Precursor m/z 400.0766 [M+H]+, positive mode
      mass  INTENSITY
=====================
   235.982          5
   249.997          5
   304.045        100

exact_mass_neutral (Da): 399.0695. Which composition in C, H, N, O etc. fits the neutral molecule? C18H18BrN5O. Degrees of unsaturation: 12. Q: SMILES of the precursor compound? Brc1ccc2nc(N3CCC(COc4cnccn4)CC3)ncc2c1. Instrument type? Orbitrap ID-X. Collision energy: NCE 30%.
